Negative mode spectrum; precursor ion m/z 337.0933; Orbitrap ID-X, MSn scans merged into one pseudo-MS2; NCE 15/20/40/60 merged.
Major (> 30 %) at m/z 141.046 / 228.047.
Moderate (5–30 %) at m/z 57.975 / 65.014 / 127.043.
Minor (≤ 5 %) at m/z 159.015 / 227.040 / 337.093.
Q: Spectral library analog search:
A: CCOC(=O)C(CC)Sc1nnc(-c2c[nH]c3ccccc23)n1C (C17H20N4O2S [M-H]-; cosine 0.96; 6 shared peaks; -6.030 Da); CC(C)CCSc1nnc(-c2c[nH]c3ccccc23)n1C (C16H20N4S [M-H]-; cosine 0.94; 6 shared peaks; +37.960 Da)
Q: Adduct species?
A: [M-H]-
Q: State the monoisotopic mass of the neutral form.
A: 338.1001
Q: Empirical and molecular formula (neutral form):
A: C18H15FN4S
Q: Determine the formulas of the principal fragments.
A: 228.047 C11H8N4S-; 65.014 C3HN2-
Q: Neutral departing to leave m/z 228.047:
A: C7H6F
Q: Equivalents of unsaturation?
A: 13
Q: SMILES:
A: Cn1c(SCc2ccc(F)cc2)nnc1-c1c[nH]c2ccccc12
